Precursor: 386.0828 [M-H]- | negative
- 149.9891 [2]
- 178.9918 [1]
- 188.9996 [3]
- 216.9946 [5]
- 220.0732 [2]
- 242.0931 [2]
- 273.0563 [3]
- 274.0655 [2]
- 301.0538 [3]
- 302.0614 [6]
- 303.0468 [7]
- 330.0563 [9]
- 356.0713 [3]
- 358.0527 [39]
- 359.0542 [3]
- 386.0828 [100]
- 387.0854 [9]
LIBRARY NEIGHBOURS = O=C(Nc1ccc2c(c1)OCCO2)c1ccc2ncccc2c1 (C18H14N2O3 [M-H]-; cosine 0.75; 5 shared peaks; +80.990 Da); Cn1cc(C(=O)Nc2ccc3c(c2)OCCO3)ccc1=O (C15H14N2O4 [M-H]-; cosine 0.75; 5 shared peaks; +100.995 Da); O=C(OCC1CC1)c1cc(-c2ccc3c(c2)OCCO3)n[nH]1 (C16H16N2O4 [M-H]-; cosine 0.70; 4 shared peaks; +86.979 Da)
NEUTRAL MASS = 387.0889
CANDIDATE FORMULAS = C18H15ClFN5O2 (+0.6 ppm), C15H24ClF2NO2S2 (-1.1 ppm), C12H19F2N3O7S (-2.8 ppm), C18H17N3O5S (+3.1 ppm), C12H19ClF5NO5 (+7.5 ppm); 160 CHNOPSFCl formulas within 10 ppm
FORMULA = C18H17N3O5S
SMILES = c1(C(=O)Nc2nc3cc4c(cc3s2)OCCO4)coc(C2CCOCC2)n1
INSTRUMENT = Bruker timsTOF Pro 2
COLLISION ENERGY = stepped 20/40/60 eV
CCS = 267.8
